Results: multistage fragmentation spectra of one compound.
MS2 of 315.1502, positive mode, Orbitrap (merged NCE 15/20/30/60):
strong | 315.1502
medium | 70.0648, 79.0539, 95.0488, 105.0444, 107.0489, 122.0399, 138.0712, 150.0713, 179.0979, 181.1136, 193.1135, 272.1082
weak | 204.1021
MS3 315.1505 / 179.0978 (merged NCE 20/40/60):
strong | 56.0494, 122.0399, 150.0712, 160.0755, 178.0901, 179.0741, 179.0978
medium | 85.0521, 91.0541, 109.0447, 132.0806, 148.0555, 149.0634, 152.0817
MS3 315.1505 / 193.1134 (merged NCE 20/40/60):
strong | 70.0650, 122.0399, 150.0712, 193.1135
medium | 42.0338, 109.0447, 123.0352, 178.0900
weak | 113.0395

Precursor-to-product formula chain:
C18H20FN2O2+, minus C8H8O2 gives C10H12FN2+
C18H20FN2O2+, minus C7H6O2 gives C11H14FN2+
adduct: [M+H]+
formula: C18H19FN2O2
smiles: O=C(COc1ccccc1)N1CCN(c2ccccc2F)CC1
